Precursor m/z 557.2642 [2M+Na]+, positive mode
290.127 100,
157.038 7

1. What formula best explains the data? C16H17N3O
2. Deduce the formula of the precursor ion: C32H34N6NaO2+
3. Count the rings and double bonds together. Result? 10
4. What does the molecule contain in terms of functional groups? urea, benzene ring, pyridine
5. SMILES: O=C(NCc1ccccn1)N1CCc2ccccc2C1
6. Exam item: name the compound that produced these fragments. N-[(pyridin-2-yl)methyl]-1,2,3,4-tetrahydroisoquinoline-2-carboxamide
7. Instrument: Bruker timsTOF Pro 2
8. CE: stepped 20/40/60 eV
9. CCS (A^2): 233.8
